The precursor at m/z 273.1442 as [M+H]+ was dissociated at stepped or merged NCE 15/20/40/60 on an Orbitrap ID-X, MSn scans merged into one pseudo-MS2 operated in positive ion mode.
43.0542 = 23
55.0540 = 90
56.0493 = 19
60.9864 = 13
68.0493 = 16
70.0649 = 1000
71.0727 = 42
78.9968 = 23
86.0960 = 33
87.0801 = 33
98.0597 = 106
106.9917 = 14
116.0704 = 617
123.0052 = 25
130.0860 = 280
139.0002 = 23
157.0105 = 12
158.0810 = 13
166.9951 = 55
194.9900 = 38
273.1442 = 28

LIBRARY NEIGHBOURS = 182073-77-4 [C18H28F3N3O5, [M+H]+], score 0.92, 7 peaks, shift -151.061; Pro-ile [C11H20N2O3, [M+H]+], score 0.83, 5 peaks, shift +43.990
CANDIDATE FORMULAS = C10H22F2N2O2S (-0.3 ppm), C12H20N2O5 (-1.1 ppm), C15H25ClS (+1.4 ppm), C7H21ClN6O3 (+2.0 ppm), C18H18F2 (-2.7 ppm); 8 CHNOPSFCl formulas within 5 ppm
FORMULA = C12H20N2O5
PRECURSOR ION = C12H21N2O5+
DIAGNOSTIC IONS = 70.0649 = pyrrolinium (proline/pyrrolidine immonium)
SMILES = COC(=O)NC(C(=O)N1CCCC1C(=O)O)C(C)C
